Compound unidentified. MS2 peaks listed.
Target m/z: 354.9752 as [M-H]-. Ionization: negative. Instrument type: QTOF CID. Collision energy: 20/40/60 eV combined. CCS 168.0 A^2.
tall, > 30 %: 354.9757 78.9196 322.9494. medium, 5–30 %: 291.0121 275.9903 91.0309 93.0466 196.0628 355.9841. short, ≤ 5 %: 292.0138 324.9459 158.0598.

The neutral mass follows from [M-H]- as 354.9752 + 1.0073 = 355.9825 Da.
Allowing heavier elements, C13H13BrN2O3S fits at -1.5 ppm (RDBE 8).
Key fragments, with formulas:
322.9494 C12H8BrN2O2S-, loss of methanol (CH4O)
93.0466 C5H5N2-, loss of C8H7BrO3S
91.0309 C5H3N2-, loss of C8H9BrO3S
78.9196 Br-, loss of C13H12N2O3S; bromide
Likely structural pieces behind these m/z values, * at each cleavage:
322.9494 *c1cc(C)c(Br)cc1S(=O)(=O)Nc1ccccn1
93.0466 *Nc1ccccn1
91.0309 *Nc1ccccn1
Assigned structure COc1cc(C)c(Br)cc1S(=O)(=O)Nc1ccccn1; molecular formula C13H13BrN2O3S.
